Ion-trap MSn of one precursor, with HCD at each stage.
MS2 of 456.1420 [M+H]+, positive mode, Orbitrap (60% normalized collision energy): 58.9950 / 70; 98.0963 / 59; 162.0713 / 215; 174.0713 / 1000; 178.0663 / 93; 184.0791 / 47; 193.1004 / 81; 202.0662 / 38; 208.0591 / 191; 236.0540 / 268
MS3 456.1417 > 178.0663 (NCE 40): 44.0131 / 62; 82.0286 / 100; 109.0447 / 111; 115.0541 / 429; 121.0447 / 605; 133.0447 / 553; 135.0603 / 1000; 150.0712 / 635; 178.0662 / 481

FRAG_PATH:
C20H27FN3O4S2+ -(C10H18N2O3S2)-> C10H9FNO+
Q: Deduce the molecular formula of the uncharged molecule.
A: C20H26FN3O4S2
Q: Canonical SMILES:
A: O=S(C)(=O)NCC1CCCCN1C(=O)C1CSC2(c3ccc(F)cc3)CCC(=O)N12
